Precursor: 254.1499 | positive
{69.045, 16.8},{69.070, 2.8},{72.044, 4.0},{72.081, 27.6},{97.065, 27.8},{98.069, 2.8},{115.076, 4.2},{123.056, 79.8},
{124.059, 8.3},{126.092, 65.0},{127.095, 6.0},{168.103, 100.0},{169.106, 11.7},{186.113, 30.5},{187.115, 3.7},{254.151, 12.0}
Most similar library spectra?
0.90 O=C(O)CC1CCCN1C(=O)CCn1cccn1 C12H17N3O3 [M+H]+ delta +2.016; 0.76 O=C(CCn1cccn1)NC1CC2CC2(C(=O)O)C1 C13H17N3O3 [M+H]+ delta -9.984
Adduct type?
[M+H]+
Which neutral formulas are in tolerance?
C12H19N3O3 (-0.1 ppm), C10H21F2N3S (+0.8 ppm), C7H20ClN7O (+3.3 ppm), C12H22ClF2N (+6.9 ppm); 9 CHNOPSFCl formulas within 10 ppm
Top-ranked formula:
C12H19N3O3
Structure, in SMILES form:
CCCC(CC(=O)O)NC(=O)CCn1cccn1
MS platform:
Bruker timsTOF Pro 2
Which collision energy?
stepped 20/40/60 eV
CCS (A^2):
159.4
